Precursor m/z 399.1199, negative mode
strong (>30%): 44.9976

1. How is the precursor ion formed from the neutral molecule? [M+HCOO]-
2. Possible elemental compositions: C15H14F4N6 (+0.3 ppm), C19H18N2O5 (+0.4 ppm), C17H20F2N2O2S (+1.0 ppm); 46 CHNOPSFCl formulas within 5 ppm
3. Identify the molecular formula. C19H18N2O5
4. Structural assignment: Cc1noc2cc(OCC(O)COc3ccc4c(C)noc4c3)ccc12
5. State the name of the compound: 1,3-bis[(3-methyl-1,2-benzisoxazol-6-yl)oxy]-2-propanol
6. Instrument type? Orbitrap ID-X
7. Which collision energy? stepped or merged NCE 15/20/60
